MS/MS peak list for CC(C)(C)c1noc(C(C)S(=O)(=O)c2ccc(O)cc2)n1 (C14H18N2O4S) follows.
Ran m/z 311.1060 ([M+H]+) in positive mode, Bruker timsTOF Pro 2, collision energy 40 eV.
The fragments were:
big peaks (> 30 %): 93.0336	107.0731	109.0285	121.0650	141.0009	154.1106	156.9958
mid-size peaks (5–30 %): 69.0445	93.0698	103.0538	121.0283	121.0395	158.9913	160.0763	187.9893
small peaks (≤ 5 %): 161.0817
Ion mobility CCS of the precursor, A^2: 169.7
